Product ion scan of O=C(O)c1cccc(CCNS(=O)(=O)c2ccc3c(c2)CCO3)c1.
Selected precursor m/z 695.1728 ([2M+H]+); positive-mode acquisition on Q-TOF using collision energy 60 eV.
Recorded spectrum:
[105.0682, 6] C8H9+|[117.0348, 7] C8H5O+|[119.0492, 41] C8H7O+|[120.0818, 11] C8H10N+|[135.0442, 47] C8H7O2+|[148.0761, 100] C9H10NO+|[149.0596, 11] C9H9O2+|[180.9963, 49] C8H5O3S+|[183.0119, 88] C8H7O3S+|[330.0795, 20] C17H16NO4S+|[348.0901, 12] C17H18NO5S+
